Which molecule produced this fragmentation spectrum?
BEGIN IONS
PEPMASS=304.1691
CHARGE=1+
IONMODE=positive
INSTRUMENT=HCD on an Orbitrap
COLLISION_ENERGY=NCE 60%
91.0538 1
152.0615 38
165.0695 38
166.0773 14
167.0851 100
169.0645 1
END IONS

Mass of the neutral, [M+H]+ basis: 304.1691 - 1.0073 = 303.1618 Da
Formula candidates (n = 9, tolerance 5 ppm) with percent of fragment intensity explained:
C11H19F2N7O -0.3 ppm, 100%
C21H21NO -1.6 ppm, 100%
C16H21F4N +2.7 ppm, 1%
C14H18FN7 +3.5 ppm, 99%
C8H20F3N7O2 -4.1 ppm, 52%
Equally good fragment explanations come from C21H21NO and C11H19F2N7O. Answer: C21H21NO, with -1.6 ppm error and RDBE 12.
Fragment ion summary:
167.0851 C13H11+, loss of C8H11NO
166.0773 C13H10+, loss of C8H12NO
165.0695 C13H9+, loss of C8H13NO
Cleavage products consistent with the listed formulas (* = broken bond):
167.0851 *C(c1ccccc1)c1ccccc1
166.0773 *C(c1ccccc1)c1ccccc1
165.0695 *C(c1ccccc1)c1ccccc1
Which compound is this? N-benzhydryl-N-(2-methoxybenzyl)amine, C21H21NO, SMILES COc1ccccc1CNC(c1ccccc1)c1ccccc1.
